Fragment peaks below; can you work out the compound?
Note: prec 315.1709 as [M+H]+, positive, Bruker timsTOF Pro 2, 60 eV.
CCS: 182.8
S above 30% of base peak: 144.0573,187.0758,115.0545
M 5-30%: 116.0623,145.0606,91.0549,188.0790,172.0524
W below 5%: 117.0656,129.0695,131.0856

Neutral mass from [M+H]+: 315.1709 - 1.0073 = 314.1636 Da.
Even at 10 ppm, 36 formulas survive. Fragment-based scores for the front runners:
C18H22N2O3 +1.8 ppm, 86%
C12H23N6O2P +5.1 ppm, 73%
C11H19FN8O2 +6.8 ppm, 86%
C13H20F2N6O -9.7 ppm, 68%
Tie-break: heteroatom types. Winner C18H22N2O3 (+1.8 ppm, RDBE 9); runner-up C11H19FN8O2 needs more element kinds.
Observed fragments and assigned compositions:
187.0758 C12H11O2+, loss of C6H12N2O
144.0573 C10H8O+, loss of C8H15N2O2
116.0623 C9H8+, loss of C9H15N2O3
115.0545 C9H7+, loss of C9H16N2O3
91.0549 C7H7+, loss of C11H16N2O3; benzyl/tropylium
Here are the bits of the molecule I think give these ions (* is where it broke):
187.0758 *C(=O)c1coc2ccc(C(C)C)cc12
Here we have N-(1-methyl-6-oxopiperidin-3-yl)-5-(propan-2-yl)-1-benzofuran-3-carboxamide, C18H22N2O3, whose SMILES is CC(C)c1ccc2occ(C(=O)NC3CCC(=O)N(C)C3)c2c1.
